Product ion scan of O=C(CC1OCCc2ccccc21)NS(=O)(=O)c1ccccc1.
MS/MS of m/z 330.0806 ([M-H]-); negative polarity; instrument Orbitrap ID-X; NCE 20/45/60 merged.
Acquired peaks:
'41.998' '15' = CNO-
'92.050' '17'
'93.034' '12'
'117.071' '5' = C9H9-
'141.001' '7' = C6H5O2S-
'156.012' '54' = C6H6NO2S-
'300.070' '6' = C16H14NO3S-
'330.080' '100' = C17H16NO4S-
